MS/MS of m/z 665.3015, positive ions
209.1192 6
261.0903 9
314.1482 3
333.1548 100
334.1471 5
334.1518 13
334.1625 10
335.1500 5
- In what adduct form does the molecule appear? [2M+H]+
- What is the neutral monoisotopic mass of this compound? 332.1460
- What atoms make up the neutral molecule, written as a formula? C14H19F3N4O2
- Which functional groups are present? amide, tertiary amine, piperazine, imidazole, trifluoromethyl
- Write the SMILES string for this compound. O=C(c1nc[nH]c1C(F)(F)F)N1CCN(C2CCOCC2)CC1
- Library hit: 1-(oxan-4-yl)-4-[5-(trifluoromethyl)-1H-imidazole-4-carbonyl]piperazine
- Instrument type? Bruker timsTOF Pro 2
- CE: 40 eV
